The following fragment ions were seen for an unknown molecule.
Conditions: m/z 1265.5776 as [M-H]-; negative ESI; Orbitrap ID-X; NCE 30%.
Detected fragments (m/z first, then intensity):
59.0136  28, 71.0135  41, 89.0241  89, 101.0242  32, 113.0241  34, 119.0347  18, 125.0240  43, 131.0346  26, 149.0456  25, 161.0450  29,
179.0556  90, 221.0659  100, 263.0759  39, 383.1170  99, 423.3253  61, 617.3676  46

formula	C59H94O29
smiles	CC1(C)CCC2(C(=O)OC3OC(COC4OC(CO)C(O)C(O)C4OC4OC(CO)C(O)C(O)C4O)C(O)C(OC4OC(CO)C(O)C(O)C4O)C3O)CCC3(C)C(=CCC4C5(C)CCC(OC6OCC(O)C(O)C6O)C(C)(C(=O)O)C5CCC43C)C2C1
